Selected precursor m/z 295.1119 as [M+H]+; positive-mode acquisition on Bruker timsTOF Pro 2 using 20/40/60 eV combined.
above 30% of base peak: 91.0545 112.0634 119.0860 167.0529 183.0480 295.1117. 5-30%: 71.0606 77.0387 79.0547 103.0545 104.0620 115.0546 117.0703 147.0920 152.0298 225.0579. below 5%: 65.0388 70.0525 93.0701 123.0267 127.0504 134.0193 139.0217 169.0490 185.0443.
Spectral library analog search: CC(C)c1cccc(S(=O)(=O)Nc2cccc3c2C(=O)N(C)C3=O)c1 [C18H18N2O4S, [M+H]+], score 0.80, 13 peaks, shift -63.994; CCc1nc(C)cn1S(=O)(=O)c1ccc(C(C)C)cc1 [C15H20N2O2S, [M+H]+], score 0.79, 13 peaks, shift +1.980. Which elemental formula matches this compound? C14H18N2O3S. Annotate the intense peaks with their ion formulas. 183.0480 C9H11O2S+; 167.0529 C9H11OS+; 119.0860 C9H11+; 112.0634 C5H8N2O+; 91.0545 C7H7+. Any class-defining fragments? 91.0545 = benzyl/tropylium; 77.0387 = phenyl. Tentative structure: CCc1noc(CS(=O)(=O)c2ccc(C(C)C)cc2)n1.
